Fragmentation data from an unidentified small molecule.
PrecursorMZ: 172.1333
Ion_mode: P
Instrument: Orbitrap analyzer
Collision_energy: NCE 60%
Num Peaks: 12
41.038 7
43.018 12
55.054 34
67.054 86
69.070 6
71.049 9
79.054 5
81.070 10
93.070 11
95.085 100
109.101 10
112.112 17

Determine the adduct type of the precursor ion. [M+H]+. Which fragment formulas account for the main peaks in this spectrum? 95.085 C7H11+, 67.054 C5H7+, 55.054 C4H7+. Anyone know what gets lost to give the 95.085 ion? C2H7NO2. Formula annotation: C9H17NO2. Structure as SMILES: CC1(C)CCC(C)(CC(=O)O)N1. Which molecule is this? 2-(2,5,5-trimethylpyrrolidin-2-yl)acetic acid.
